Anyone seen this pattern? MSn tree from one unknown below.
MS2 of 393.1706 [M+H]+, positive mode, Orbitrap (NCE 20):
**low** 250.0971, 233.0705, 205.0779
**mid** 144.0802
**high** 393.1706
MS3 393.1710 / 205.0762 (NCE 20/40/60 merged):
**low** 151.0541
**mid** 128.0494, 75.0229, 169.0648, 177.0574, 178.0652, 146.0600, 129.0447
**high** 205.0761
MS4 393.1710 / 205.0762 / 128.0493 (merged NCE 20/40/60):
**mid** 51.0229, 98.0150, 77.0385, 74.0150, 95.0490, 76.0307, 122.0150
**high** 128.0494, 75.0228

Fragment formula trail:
C25H21N4O+, minus C11H12N2O gives C14H9N2+, minus C5H3N gives C9H6N+
1. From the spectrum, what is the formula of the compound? C25H20N4O
2. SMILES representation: O=C(NCCc1c[nH]c2ccccc12)c1cc(-c2cccnc2)nc2ccccc12
